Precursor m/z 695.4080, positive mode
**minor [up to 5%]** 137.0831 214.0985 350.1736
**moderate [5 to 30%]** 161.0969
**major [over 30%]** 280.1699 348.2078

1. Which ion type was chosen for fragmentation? [2M+H]+
2. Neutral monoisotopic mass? 347.1998
3. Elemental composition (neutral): C22H25N3O
4. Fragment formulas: 348.2078 C22H26N3O+, 280.1699 C19H22NO+, 161.0969 C11H13O+
5. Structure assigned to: 4-tert-butyl-N-({4-[(1H-imidazol-1-yl)methyl]phenyl}methyl)benzamide
6. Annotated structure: CC(C)(C)c1ccc(C(=O)NCc2ccc(Cn3ccnc3)cc2)cc1
7. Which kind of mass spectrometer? Bruker timsTOF Pro 2
8. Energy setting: stepped 20/40/60 eV
9. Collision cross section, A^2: 264.0
